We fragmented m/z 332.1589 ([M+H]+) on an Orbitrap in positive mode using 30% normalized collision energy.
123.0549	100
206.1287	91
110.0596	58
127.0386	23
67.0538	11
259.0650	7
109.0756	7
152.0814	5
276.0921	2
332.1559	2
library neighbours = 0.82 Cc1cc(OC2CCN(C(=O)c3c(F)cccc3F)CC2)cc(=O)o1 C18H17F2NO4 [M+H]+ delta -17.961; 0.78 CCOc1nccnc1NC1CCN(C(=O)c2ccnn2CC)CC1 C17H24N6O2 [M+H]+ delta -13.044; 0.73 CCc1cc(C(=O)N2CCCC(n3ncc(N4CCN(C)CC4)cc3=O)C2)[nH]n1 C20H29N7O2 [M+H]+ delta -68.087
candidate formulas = C10H18FN9O3 (-0.1 ppm), C10H26FN5O2S2 (+1.3 ppm), C9H25N5O6S (-2.8 ppm), C13H17N9O2 (+3.3 ppm), C17H21N3O4 (-4.8 ppm); 21 CHNOPSFCl formulas within 5 ppm
formula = C17H21N3O4
precursor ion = C17H22N3O4+
smiles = C1(Oc2cc(C)oc(=O)c2)CCN(C(=O)c2cc(C)nn2C)CC1
